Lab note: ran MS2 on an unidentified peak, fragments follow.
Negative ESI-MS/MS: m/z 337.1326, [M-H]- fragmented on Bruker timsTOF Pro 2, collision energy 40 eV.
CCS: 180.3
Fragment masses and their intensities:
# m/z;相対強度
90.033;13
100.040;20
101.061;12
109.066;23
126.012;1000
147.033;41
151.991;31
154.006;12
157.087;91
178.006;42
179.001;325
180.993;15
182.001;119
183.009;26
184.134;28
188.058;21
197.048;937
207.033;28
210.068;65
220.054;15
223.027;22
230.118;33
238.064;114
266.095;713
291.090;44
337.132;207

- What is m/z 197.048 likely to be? C9H10ClN2O-
- Suggest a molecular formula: C17H23ClN2O3
- What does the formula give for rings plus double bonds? 7
- Which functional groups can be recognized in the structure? amide, benzene ring, aryl chloride
- Structure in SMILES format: CCNC(=O)c1ccc(Cl)cc1NC(=O)C1OCCC1C(C)C
- Identify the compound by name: (2R,3R)-N-[5-chloro-2-(ethylcarbamoyl)phenyl]-3-(propan-2-yl)oxolane-2-carboxamide
